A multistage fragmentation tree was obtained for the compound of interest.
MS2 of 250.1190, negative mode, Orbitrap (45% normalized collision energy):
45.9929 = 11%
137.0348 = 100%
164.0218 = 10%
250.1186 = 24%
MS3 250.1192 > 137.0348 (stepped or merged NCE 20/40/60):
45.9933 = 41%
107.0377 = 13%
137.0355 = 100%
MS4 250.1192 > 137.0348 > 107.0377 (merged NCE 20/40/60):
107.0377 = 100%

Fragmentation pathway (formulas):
C12H16N3O3- -(C6H11NO)-> C6H5N2O2- -(NO)-> C6H5NO-
adduct: [M-H]-
formula: C12H17N3O3
class: Organic acids and derivatives > Carboxylic acids and derivatives
smiles: CC(C)CC(N)C(=O)Nc1ccc([N+](=O)[O-])cc1
